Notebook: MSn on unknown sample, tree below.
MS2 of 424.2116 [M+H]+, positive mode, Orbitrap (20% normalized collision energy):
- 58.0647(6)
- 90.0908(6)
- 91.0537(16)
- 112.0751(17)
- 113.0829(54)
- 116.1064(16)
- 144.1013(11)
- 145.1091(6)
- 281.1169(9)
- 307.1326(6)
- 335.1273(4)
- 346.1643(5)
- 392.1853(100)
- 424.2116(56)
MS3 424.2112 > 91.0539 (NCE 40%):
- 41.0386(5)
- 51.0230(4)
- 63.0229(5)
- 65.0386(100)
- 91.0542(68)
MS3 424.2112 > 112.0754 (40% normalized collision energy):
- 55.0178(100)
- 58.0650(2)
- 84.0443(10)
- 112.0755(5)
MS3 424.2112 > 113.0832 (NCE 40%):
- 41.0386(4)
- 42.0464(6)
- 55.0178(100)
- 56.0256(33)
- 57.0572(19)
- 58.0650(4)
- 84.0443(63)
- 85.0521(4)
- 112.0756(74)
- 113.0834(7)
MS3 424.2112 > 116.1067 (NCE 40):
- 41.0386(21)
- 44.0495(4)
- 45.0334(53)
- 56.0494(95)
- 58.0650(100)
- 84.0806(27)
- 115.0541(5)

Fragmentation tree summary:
C25H30NO5+ -(C18H23NO5)-> C7H7+
C25H30NO5+ -(C19H20O4)-> C6H10NO+
C25H30NO5+ -(C19H19O4)-> C6H11NO+
C25H30NO5+ -(C19H16O4)-> C6H14NO+
- From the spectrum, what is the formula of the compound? C25H29NO5
- Which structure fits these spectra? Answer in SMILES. N(CCCOC)C(=O)C(C)Oc1cc(C)cc2oc(=O)c(Cc3ccccc3)c(C)c12
- Identified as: 2-[(3-benzyl-4,7-dimethyl-2-oxo-2H-chromen-5-yl)oxy]-N-(3-methoxypropyl)propanamide
